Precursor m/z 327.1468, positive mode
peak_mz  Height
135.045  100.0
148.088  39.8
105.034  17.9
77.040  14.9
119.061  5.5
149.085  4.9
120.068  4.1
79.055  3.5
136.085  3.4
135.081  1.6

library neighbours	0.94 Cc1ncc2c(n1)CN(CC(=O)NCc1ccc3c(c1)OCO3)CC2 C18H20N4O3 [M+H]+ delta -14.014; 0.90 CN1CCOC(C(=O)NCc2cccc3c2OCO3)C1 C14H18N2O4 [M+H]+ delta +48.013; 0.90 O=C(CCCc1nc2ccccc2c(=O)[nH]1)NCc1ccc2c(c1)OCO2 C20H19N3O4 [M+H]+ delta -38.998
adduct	[M+H]+
neutral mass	326.1379
candidate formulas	C10H18N10OS (+2.9 ppm), C17H18N4O3 (+5.0 ppm), C9H19F5N4O3 (+5.5 ppm), C14H28ClO4P (-5.7 ppm), C10H15FN10O2 (+9.7 ppm); 44 CHNOPSFCl formulas within 10 ppm
formula	C17H18N4O3
smiles	O=C(CN1CCc2cncnc2C1)NCc1ccc2c(c1)OCO2
name	N-[(1,3-dioxaindan-5-yl)methyl]-2-{5H,6H,7H,8H-pyrido[3,4-d]pyrimidin-7-yl}acetamide
instrument	Bruker timsTOF Pro 2
collision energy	60 eV
ccs	185.1
